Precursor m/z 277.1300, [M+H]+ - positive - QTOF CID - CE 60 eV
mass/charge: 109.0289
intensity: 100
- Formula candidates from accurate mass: C13H16N4O3 (+1.7 ppm), C10H20ClF3N2O (+4.0 ppm), C11H13FN8 (-7.2 ppm), C13H19ClF2N2 (+8.1 ppm); 16 CHNOPSFCl formulas within 10 ppm
- Formula: C13H16N4O3
- Which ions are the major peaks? 109.0289 C6H5O2+
- Groups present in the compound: amide; morpholine; furan
- Tentative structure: Cc1occc1C(=O)N1CCOC(Cn2ccnn2)C1
- What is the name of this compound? 4-(2-methylfuran-3-carbonyl)-2-[(1H-1,2,3-triazol-1-yl)methyl]morpholine
